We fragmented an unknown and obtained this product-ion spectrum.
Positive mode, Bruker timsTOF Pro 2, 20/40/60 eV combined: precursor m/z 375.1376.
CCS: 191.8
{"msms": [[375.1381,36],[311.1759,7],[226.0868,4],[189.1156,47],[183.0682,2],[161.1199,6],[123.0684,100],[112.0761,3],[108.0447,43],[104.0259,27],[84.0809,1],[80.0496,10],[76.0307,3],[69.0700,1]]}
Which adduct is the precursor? [M+H]+. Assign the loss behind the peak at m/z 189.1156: C7H8NO3S. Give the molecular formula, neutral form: C19H22N2O4S. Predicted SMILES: COc1ccccc1NS(=O)(=O)c1ccc(C(=O)N2CCCCC2)cc1.
